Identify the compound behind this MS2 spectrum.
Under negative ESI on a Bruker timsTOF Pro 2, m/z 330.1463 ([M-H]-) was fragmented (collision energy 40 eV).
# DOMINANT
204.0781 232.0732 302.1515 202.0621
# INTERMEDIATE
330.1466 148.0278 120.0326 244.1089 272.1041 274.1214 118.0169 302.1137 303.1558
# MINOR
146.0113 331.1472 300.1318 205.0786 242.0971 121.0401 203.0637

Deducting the [M-H]- adduct from the precursor gives 330.1463 + 1.0073 = 331.1536 Da.
Considering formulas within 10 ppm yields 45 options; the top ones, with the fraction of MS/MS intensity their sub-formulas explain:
C17H21N3O4 +1.1 ppm, 96%
C15H23F2N3OS +1.8 ppm, 90%
C13H25F3NO3P +3.5 ppm, 90%
C15H18FN7O -6.4 ppm, 96%
Tied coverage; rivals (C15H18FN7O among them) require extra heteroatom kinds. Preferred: C17H21N3O4, +1.1 ppm, RDBE 9.
Which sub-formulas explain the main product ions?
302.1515 C16H20N3O3-, loss of carbon monoxide (CO)
232.0732 C11H10N3O3-, loss of C6H10O
204.0781 C10H10N3O2-, loss of C7H10O2
202.0621 C10H8N3O2-, loss of C7H12O2
148.0278 C7H4N2O2-, loss of C10H16NO2
Fragmentation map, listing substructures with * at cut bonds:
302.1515 *C1CC(N(C)C(=O)c2cnc3c(c2)NC(=O)CO3)C12CCC2
232.0732 *CC(*)N(C)C(=O)c1cnc2c(c1)NC(=O)CO2
148.0278 *c1cnc2c(c1)NC(=O)CO2
Verdict: N-{3-methoxyspiro[3.3]heptan-1-yl}-N-methyl-2-oxo-1H,2H,3H-pyrido[2,3-b][1,4]oxazine-7-carboxamide, formula C17H21N3O4, SMILES COC1CC(N(C)C(=O)c2cnc3c(c2)NC(=O)CO3)C12CCC2.
